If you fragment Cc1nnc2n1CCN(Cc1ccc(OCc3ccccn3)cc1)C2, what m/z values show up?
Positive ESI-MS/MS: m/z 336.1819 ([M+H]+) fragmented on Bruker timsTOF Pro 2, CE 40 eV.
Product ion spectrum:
high, 30-100%	92.0498 [C6H6N+]; 111.0795; 137.0826 [C6H9N4+]; 138.0902; 198.0921 [C13H12NO+]; 336.1814 [C19H22N5O+]
mid, 5-30%	107.0492 [C7H7O+]; 110.0713 [C5H8N3+]; 151.0983 [C7H11N4+]; 170.0975 [C12H12N+]; 183.0690; 244.1328 [C13H16N4O+]
